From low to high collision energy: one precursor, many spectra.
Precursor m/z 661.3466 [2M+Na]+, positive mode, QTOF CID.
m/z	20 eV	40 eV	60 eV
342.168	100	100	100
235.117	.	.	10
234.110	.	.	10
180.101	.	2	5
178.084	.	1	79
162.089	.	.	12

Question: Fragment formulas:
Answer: 342.168 C18H25NNaO4+, 234.110 C11H17NNaO3+, 178.084 C8H13NNaO2+, 162.089 C8H13NNaO+
Question: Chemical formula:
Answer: C18H25NO4
Question: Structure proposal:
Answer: CCOC(=O)C1CCCN(C(=O)C(C)Oc2cccc(C)c2)C1
Question: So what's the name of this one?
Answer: ethyl 1-[2-(3-methylphenoxy)propanoyl]piperidine-3-carboxylate
